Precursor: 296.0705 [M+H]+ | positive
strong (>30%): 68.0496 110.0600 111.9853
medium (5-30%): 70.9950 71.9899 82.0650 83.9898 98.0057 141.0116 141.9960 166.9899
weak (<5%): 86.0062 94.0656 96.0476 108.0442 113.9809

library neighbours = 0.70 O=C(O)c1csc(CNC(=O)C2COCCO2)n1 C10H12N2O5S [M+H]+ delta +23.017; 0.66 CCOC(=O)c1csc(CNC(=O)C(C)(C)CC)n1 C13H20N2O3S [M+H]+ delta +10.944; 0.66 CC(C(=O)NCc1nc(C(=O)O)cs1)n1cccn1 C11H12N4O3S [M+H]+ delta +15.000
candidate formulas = C12H13N3O4S (+1.9 ppm), C13H9N7S (-2.7 ppm), C9H17ClF3NO2S (+3.9 ppm), C7H13F4N3O3S (+6.3 ppm); 51 CHNOPSFCl formulas within 10 ppm
formula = C12H13N3O4S
precursor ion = C12H14N3O4S+
smiles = Cc1noc(C)c1CC(=O)NCc1nc(C(=O)O)cs1
instrument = Bruker timsTOF Pro 2
collision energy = 60 eV
ccs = 155.5
